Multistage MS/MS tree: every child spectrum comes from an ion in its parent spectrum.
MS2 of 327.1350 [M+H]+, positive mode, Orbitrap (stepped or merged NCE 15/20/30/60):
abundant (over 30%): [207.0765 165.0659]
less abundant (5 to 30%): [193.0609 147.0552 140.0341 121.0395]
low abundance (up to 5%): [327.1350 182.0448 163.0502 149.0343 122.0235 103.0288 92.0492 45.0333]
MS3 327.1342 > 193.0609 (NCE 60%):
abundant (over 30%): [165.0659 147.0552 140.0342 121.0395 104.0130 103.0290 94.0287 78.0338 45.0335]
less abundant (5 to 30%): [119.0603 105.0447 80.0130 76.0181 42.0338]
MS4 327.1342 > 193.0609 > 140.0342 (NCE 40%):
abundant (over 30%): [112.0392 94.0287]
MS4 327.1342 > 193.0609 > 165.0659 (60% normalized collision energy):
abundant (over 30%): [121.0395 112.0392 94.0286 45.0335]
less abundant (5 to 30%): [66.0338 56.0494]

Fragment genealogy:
C18H19N2O4+ -(C9H10O)-> C9H9N2O3+ -(C3H3N)-> C6H6NO3+
C18H19N2O4+ -(C9H10O)-> C9H9N2O3+ -(CO)-> C8H9N2O2+
Question: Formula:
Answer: C18H18N2O4
Question: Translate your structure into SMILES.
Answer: COC(=O)c1cccc(C(=O)N2CCOc3ccccc3C2C)n1
